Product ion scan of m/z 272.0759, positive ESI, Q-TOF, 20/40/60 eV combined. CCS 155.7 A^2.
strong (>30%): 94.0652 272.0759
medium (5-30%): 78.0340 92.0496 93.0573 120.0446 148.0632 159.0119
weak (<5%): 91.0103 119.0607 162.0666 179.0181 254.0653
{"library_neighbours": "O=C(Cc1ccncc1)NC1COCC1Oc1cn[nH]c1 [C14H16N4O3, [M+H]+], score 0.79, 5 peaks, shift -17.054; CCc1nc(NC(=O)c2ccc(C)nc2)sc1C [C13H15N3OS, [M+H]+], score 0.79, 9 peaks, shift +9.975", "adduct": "[M+H]+", "formula": "C10H8F3N5O", "fragments": "159.0119 C4HF2N4O+; 120.0446 C7H6NO+; 94.0652 C6H8N+; 92.0496 C6H6N+; 78.0340 C5H4N+", "smiles": "Cc1ccc(C(=O)Nc2nnc(C(F)(F)F)[nH]2)cn1"}
